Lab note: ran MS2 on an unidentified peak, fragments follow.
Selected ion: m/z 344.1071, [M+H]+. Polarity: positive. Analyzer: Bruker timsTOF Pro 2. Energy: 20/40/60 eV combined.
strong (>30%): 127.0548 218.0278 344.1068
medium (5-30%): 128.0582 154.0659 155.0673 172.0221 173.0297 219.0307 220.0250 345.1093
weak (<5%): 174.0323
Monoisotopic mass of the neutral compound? 343.0991. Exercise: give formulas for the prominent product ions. 218.0278 C11H8NO2S+, 173.0297 C10H7NS+, 172.0221 C10H6NS+, 154.0659 C11H8N+, 127.0548 C10H7+. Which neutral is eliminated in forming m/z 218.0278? C6H10N2O. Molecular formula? C17H17N3O3S. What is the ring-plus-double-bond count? 11. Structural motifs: aniline nitrogen; sulfonamide; benzene ring. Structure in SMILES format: CC(C)(C)c1noc(CN2c3cccc4cccc(c34)S2(=O)=O)n1.
